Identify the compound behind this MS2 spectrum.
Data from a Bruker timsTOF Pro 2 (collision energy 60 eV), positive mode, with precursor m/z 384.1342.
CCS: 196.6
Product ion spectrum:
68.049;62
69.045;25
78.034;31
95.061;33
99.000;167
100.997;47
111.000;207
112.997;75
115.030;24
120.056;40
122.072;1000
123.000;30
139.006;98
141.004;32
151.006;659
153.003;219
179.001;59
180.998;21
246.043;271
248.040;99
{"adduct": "[M+H]+", "formula": "C18H18ClN7O", "smiles": "O=C(NC1CCCn2ncnc21)c1nc(C2CC2)n(-c2ccccc2Cl)n1"}
